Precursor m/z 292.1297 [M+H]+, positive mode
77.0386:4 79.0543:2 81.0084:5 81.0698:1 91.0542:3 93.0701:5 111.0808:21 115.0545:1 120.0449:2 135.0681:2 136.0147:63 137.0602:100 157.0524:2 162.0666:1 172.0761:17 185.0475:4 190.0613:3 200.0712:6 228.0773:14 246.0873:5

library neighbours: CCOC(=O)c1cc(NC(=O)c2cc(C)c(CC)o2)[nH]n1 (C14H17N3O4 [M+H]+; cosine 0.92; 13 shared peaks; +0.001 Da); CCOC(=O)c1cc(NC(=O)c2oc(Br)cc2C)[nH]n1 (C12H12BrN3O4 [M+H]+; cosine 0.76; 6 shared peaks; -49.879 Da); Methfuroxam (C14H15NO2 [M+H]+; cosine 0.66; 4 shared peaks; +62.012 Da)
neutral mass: 291.1219
candidate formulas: C9H20F3N3O2S (-1.4 ppm), C14H17N3O4 (+1.8 ppm), C12H19F2N3OS (+2.5 ppm), C9H17F4N3O3 (+6.2 ppm); 24 CHNOPSFCl formulas within 10 ppm
formula: C14H17N3O4
fragments: 246.0873 C12H12N3O3+, 228.0773 C12H10N3O2+, 137.0602 C8H9O2+, 136.0147 C5H2N3O2+, 111.0808 C7H11O+
neutral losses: C2H6O (ethanol) to 246.0873
smiles: CCOC(=O)c1cc(NC(=O)c2oc(CC)cc2C)[nH]n1
instrument: Bruker timsTOF Pro 2
collision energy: 40 eV
ccs: 171.4
